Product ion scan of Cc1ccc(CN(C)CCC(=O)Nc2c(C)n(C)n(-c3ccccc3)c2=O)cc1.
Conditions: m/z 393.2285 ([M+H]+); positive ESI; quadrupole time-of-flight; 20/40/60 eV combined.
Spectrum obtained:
77.039:3[C6H5+] 79.054:3[C6H7+] 103.054:2[C8H7+] 105.070:100[C8H9+] 148.113:21[C10H14N+] 204.114:3[C11H14N3O+] 240.113:11[C14H14N3O+] 258.124:26[C14H16N3O2+] 393.229:32[C23H29N4O2+]
CCS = 194.7
